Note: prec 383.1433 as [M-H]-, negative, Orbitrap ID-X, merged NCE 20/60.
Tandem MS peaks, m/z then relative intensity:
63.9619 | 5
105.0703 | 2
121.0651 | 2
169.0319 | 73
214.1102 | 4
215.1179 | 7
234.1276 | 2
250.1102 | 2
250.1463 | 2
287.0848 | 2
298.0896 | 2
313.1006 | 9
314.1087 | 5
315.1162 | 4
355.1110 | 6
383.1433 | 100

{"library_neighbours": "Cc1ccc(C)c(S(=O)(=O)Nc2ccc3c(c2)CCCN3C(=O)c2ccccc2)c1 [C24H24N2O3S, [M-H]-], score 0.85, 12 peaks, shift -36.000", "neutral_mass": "384.1508", "formula": "C21H24N2O3S", "fragments": "355.1110 C19H19N2O3S-; 315.1162 C17H19N2O2S-; 314.1087 C17H18N2O2S-; 313.1006 C17H17N2O2S-; 215.1179 C13H15N2O-; 214.1102 C13H14N2O-; 169.0319 C8H9O2S-; 63.9619 O2S-", "neutral_losses": "C2H4 (ethylene) to 355.1110", "groups": "amide, aniline nitrogen, sulfonamide, benzene ring", "smiles": "Cc1ccc(S(=O)(=O)Nc2ccc3c(c2)CCCN3C(=O)C2CC2)cc1C"}
